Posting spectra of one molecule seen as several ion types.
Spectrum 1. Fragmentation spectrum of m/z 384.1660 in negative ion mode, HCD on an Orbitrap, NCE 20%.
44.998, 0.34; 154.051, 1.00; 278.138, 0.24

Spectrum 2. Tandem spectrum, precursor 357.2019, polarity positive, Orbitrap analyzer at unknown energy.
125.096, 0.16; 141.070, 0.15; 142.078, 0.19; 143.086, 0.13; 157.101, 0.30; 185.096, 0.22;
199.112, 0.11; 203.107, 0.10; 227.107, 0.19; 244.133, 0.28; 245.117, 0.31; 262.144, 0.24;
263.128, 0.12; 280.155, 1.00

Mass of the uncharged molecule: 339.1678 from 384.1660 as [M+HCOO]-, 339.1681 from 357.2019 as [M+NH4]+.
Formula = C17H25NO6
Fragments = from the [M+NH4]+ precursor, 280.155 C15H22NO4+; 262.144 C15H20NO3+; 245.117 C15H17O3+; 244.133 C15H18NO2+; 157.101 C12H13+
Class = Piperidines / Piperidinones
Np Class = Alkaloids / Lysine alkaloids / Piperidine alkaloids
Name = Acetoxycycloheximide
Smiles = CC(=O)OC1(C)CC(C)C(=O)C(C(O)CC2CC(=O)NC(=O)C2)C1
